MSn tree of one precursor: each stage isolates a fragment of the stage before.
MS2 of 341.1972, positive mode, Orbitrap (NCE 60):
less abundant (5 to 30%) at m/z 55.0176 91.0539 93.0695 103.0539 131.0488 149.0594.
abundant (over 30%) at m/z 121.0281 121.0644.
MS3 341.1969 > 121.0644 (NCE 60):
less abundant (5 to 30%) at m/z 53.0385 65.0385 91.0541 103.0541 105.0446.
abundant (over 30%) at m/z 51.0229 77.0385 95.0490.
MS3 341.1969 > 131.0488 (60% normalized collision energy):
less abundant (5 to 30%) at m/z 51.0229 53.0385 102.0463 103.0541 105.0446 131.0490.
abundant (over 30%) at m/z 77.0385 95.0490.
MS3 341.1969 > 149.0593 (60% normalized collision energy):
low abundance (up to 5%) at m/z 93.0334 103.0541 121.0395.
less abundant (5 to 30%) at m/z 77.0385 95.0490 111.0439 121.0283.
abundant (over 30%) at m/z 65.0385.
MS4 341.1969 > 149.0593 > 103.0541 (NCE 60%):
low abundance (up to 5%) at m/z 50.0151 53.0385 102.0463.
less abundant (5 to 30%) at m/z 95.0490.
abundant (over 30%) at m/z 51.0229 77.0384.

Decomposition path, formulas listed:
C19H25N4O2+ -(C11H16N4O)-> C8H9O+
C19H25N4O2+ -(C10H18N4O)-> C9H7O+
C19H25N4O2+ -(C10H16N4)-> C9H9O2+ -(CH2O2)-> C8H7+
adduct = [M+H]+
formula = C19H24N4O2
smiles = CCOc1ccccc1C(=O)N1CCC(c2nc(C3CC3)n[nH]2)CC1
name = 4-(5-CYCLOPROPYL-4H-1,2,4-TRIAZOL-3-YL)-1-(2-ETHOXYBENZOYL)PIPERIDINE
